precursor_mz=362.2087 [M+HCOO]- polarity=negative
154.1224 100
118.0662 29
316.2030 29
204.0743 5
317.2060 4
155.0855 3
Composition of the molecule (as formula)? C18H27N3O2
Write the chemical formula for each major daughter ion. 316.2030 C18H26N3O2-, 204.0743 C10H10N3O2-, 154.1224 C9H16NO-, 118.0662 C8H8N-
Parent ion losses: CH2O2 (formic acid from the adduct) to 316.2030
Unsaturation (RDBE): 7
Compound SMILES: CNC(=O)Cc1ccc(NCC(=O)NC2CCCCC2C)cc1
Which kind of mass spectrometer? Bruker timsTOF Pro 2
Which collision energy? 40 eV
Collision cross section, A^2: 190.2
